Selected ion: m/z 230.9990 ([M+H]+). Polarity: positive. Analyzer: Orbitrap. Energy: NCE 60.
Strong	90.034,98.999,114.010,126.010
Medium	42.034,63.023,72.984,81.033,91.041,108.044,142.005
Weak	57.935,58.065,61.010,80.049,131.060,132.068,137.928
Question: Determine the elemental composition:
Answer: C8H7ClN2O2S
Question: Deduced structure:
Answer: CC1=NS(=O)(=O)c2cc(Cl)ccc2N1
Question: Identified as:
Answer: diazoxide
